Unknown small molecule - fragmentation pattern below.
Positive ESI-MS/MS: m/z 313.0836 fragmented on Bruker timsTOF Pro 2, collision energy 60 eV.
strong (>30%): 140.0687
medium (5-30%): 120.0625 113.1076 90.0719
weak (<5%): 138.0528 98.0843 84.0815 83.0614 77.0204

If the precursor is [M+H]+, then M = 313.0836 - 1.0073 = 312.0763 Da.
68 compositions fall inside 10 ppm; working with C11H15F3N2O3S (+2.5 ppm; RDBE 4).
Going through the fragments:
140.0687 C5H9F3N+, loss of C6H7NO3S
120.0625 C5H8F2N+, loss of C6H8FNO3S
113.1076 C6H13N2+, loss of C5H3F3O3S
Bond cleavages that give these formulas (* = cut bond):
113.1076 *C(C)N1CCN(*)CC1
Formula C11H15F3N2O3S - structure CC(N1CCN(S(=O)(=O)c2ccco2)CC1)C(F)(F)F.
